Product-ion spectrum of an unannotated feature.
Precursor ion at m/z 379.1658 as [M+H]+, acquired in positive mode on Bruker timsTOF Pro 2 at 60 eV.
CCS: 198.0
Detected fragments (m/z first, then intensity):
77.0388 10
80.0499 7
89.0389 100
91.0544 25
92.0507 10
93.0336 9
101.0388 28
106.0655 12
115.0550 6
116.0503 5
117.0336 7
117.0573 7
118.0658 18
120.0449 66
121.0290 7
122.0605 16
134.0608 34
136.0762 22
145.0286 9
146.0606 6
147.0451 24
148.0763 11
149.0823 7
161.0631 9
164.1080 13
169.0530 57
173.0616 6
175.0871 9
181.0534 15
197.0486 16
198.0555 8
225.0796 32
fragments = 169.0530 C11H7NO+, 120.0449 C7H6NO+, 89.0389 C7H5+
formula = C22H22N2O4
rdbe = 13
smiles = CCOc1ccccc1N1CCN(C(=O)c2cc(=O)c3ccccc3o2)CC1
name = 2-[4-(2-ethoxyphenyl)piperazine-1-carbonyl]-4H-chromen-4-one
